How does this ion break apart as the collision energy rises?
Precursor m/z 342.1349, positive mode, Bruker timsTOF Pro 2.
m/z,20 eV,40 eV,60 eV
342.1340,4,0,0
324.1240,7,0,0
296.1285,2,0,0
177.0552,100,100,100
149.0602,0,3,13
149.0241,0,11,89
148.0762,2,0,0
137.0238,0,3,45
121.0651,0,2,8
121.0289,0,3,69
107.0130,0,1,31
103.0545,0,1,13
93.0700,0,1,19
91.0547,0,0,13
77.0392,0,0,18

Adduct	[M+H]+
Formula	C19H19NO5
Smiles	O=C(NCC(C(=O)O)c1ccccc1)c1ccc2c(c1)OCCCO2
